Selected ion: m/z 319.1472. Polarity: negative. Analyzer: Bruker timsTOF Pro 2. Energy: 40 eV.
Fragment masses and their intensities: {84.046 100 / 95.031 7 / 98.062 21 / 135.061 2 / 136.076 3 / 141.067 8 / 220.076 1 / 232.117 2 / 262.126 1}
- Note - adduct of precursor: [M-H]-
- Provide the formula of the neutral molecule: C17H21FN2O3
- What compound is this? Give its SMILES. O1CCC(CNC(=O)C2(C(=O)NC)CC2)C1c1ccc(F)cc1
